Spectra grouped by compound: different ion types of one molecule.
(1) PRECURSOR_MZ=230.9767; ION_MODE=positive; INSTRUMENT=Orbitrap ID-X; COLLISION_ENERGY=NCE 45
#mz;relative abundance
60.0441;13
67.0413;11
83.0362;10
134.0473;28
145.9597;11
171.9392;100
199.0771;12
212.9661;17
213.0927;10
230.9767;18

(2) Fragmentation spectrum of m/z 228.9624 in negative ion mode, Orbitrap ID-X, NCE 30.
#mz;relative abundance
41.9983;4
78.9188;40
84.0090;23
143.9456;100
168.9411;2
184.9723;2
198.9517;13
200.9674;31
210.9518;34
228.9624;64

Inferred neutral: 229.9694 from 230.9767 as [M+H]+, 229.9697 from 228.9624 as [M-H]-
- Best-fit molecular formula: C7H7BrN2O2
- Can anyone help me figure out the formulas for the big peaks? from the [M-H]- precursor, 210.9518 C7H4BrN2O-; 200.9674 C6H6BrN2O-; 143.9456 C4H3BrN-; 84.0090 C3H2NO2-; 78.9188 Br-
- State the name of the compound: Mukanadin C
- Structure, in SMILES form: O=C1NCC(O)n2cc(Br)cc21
